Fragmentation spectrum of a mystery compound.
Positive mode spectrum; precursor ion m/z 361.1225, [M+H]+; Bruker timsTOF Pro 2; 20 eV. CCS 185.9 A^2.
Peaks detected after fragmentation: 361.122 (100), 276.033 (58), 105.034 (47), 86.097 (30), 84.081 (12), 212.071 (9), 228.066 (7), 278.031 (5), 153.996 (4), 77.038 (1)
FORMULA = C18H20N2O4S
SMILES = O=C(Nc1cc(S(=O)(=O)N2CCCCC2)ccc1O)c1ccccc1
